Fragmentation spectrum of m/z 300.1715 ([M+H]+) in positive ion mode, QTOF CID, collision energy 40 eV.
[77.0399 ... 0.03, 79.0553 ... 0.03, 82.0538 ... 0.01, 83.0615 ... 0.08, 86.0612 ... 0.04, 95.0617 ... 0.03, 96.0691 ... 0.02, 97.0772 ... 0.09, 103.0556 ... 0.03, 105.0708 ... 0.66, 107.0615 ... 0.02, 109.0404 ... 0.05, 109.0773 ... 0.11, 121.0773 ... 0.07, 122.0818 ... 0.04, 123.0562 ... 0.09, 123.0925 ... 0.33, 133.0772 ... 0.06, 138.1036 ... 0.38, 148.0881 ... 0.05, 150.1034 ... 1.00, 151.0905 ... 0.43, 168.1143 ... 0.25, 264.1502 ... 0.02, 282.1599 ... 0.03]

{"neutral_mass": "299.1634", "formula": "C17H21N3O2", "smiles": "Cc1ccccc1CC(=O)NC1CCOC1c1nccn1C"}
